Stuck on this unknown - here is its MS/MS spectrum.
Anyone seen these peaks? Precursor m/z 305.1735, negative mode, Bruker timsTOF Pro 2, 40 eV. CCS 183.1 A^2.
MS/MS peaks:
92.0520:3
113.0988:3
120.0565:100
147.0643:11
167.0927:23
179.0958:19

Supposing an [M-H]- ion, M works out to 305.1735 + 1.0073 = 306.1808 Da.
Searched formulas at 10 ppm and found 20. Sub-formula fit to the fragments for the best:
C16H25F3O2 +0.4 ppm, 72%
C14H22N6O2 +1.2 ppm, 100%
C16H28F2OS -6.9 ppm, 86%
C12H21F3N6 +9.1 ppm, 80%
C14H27FN2O2S +10.0 ppm, 100%
Coverage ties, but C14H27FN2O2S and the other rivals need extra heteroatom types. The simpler C14H22N6O2 is right (+1.2 ppm; RDBE 7).
Product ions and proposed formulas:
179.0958 C8H11N4O-, loss of C6H10N2O
167.0927 C7H11N4O-, loss of C7H10N2O
120.0565 C6H6N3-, loss of C8H15N3O2
92.0520 C6H6N-, loss of C8H15N5O2
Explained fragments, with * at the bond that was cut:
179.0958 *CN1CC(OC)C(c2c[nH]nn2)C1
167.0927 *N1CC(OC)C(c2c[nH]nn2)C1
Formula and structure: C14H22N6O2; COC1CN(Cc2nc(CC(C)C)no2)CC1c1c[nH]nn1
